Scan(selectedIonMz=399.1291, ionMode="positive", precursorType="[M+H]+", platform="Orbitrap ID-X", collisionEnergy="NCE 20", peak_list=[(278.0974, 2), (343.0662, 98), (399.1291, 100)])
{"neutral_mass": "398.1213", "candidate_formulas": "C20H19FN4O2S (+1.4 ppm), C15H23FO11 (-1.5 ppm), C12H15FN10O5 (+1.8 ppm), C23H18N4OS (+4.2 ppm); 92 CHNOPSFCl formulas within 5 ppm", "formula": "C20H19FN4O2S", "class": "Organoheterocyclic compounds > Quinolines and derivatives > Aminoquinolines and derivatives", "smiles": "O=S(=O)(c1ccc2nccc(Nc3n[nH]c4ccc(F)cc34)c2c1)C(C)(C)C"}
